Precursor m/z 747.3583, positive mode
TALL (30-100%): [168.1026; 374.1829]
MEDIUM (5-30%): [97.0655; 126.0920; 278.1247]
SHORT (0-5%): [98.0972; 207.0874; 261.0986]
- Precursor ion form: [2M+H]+
- MolecularFormula: C18H23N5O4
- Assign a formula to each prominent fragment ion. 374.1829 C18H24N5O4+, 278.1247 C12H16N5O3+, 261.0986 C12H13N4O3+, 207.0874 C9H11N4O2+, 168.1026 C9H14NO2+, 126.0920 C7H12NO+, 98.0972 C6H12N+, 97.0655 C6H9O+
- Molecular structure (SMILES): c1(=O)n(C)c(=O)c2cc(NC(=O)CCNC(=O)C3CCCC3)cnc2n1C
- Instrument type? Bruker timsTOF Pro 2
- Energy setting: stepped 20/40/60 eV
- Collision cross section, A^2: 264.3
